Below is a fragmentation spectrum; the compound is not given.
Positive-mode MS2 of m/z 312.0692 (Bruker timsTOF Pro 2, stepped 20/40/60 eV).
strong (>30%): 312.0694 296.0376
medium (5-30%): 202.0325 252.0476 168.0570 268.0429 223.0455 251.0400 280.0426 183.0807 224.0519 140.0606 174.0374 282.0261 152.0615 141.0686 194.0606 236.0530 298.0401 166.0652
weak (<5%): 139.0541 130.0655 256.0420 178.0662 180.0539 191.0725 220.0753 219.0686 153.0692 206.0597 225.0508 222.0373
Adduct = [M+H]+
Formula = C17H13NO3S
Smiles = COc1ccc(C=Cc2ncc(C(=O)O)s2)c2ccccc12
